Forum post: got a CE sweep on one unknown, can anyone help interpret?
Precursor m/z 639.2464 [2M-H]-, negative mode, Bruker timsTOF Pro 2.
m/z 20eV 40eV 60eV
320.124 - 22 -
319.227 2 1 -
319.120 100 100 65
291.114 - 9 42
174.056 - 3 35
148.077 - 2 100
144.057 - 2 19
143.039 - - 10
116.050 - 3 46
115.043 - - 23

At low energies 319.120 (C18H15N4O2-) dominates the spectrum; 148.077 (C9H10NO-) does so at high energies.
Question: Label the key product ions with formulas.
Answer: 319.120 C18H15N4O2-; 174.056 C10H8NO2-; 148.077 C9H10NO-; 144.057 C8H6N3-; 116.050 C8H6N-; 115.043 C8H5N-
Question: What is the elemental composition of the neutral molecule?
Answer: C18H16N4O2
Question: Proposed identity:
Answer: 1-[4-(1H-1,2,3-triazol-1-yl)benzoyl]-1,2,3,4-tetrahydroquinolin-8-ol
Question: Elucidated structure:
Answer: c1cnnn1-c1ccc(C(=O)N2CCCc3cccc(O)c32)cc1
